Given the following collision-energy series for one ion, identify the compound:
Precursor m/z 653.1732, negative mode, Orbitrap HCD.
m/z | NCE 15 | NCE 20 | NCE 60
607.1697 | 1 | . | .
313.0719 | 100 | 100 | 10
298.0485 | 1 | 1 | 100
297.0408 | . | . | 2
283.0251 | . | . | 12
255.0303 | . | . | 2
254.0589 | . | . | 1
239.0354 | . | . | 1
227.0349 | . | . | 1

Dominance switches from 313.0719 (C17H13O6-) to 298.0485 (C16H10O6-) across the collision energy range.
adduct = [M+HCOO]-
formula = C28H32O15
class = Phenylpropanoids and polyketides > Isoflavonoids
np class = Shikimates and Phenylpropanoids; Isoflavonoids
name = Kakkalide
smiles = OC1COC(OCC2OC(Oc3cc4occ(-c5ccc(OC)cc5)c(=O)c4c(O)c3OC)C(O)C(O)C2O)C(O)C1O
reported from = Pueraria montana
